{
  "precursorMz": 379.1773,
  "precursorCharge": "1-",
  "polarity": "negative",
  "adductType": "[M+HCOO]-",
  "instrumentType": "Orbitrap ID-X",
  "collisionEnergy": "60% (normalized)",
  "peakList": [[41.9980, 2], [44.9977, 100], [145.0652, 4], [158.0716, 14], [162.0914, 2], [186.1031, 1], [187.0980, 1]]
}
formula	C20H22N4O
rdbe	12
groups	amide; benzene ring; pyridine; pyrazole
smiles	Cc1ccccc1CCC(=O)NCc1cncc(-c2ccnn2C)c1
